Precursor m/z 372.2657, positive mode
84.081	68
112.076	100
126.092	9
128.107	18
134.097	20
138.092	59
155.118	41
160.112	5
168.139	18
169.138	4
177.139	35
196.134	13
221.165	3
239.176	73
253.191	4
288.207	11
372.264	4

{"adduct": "[M+H]+", "formula": "C22H33N3O2", "diagnostic_ions": "84.081 = tetrahydropyridinium (piperidine type)", "smiles": "CCC(C)C(=O)N1CCCC(C(=O)N2CCN(C)CC2c2ccccc2)C1", "name": "2-methyl-1-[3-(4-methyl-2-phenylpiperazine-1-carbonyl)piperidin-1-yl]butan-1-one", "instrument": "Bruker timsTOF Pro 2", "collision_energy": "40 eV", "ccs": "188.7"}
